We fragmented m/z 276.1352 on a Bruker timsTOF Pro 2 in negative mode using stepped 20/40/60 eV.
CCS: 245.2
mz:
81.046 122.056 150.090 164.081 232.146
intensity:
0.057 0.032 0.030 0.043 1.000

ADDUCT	[M-H]-
CANDIDATE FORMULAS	C14H19N3O3 (-0.6 ppm), C8H20N7O2P (+3.1 ppm), C13H24ClNO3 (-7.2 ppm); 12 CHNOPSFCl formulas within 10 ppm
FORMULA	C14H19N3O3
FRAGMENTS	232.146 C13H18N3O-; 164.081 C8H10N3O-; 81.046 C4H5N2-
SMILES	Cn1nccc1C(NC(=O)C1CCC=CCC1)C(=O)O
